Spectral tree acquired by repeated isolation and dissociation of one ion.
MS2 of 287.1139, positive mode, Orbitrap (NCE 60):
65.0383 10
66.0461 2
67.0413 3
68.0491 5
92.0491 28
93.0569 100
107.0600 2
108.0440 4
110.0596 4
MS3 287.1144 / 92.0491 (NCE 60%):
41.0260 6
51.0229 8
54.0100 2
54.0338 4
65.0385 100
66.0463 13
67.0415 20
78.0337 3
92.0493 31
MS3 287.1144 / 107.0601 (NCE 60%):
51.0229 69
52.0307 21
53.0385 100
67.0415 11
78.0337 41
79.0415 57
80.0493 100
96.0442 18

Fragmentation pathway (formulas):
C14H15N4O3+, minus C8H9N3O3 gives C6H6N+
C14H15N4O3+, minus C8H8N2O3 gives C6H7N2+
adduct: [M+H]+
formula: C14H14N4O3
smiles: O=C(NOCc1cccnc1)c1cc(=O)[nH]c(C2CC2)n1
